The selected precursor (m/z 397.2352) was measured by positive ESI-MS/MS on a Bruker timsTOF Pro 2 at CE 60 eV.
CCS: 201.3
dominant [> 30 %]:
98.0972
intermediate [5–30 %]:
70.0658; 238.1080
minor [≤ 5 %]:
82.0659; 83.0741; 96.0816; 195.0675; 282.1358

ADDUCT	[M+H]+
FORMULA	C21H28N6O2
GROUPS	amide; tertiary amine; aniline nitrogen; benzene ring; piperidine; morpholine; pyrimidine
SMILES	CN1CCC(Nc2ccccc2NC(=O)c2ccnc(N3CCOCC3)n2)CC1
